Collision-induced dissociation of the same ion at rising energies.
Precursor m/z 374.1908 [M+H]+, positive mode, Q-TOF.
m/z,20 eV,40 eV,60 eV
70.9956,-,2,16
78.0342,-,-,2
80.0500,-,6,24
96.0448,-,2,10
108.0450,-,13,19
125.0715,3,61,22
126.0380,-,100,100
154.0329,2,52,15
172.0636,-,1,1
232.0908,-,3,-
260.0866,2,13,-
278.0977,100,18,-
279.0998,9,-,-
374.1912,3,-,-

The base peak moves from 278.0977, C13H16N3O2S+, at the lowest energy to 126.0380, C6H8NS+, at the highest.
Anyone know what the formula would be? C20H27N3O2S. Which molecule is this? 2-(2-ethyl-1,3-thiazol-4-yl)-N-({2-[(4-methylcyclohexyl)oxy]pyridin-4-yl}methyl)acetamide. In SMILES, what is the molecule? CCc1nc(CC(=O)NCc2ccnc(OC3CCC(C)CC3)c2)cs1.
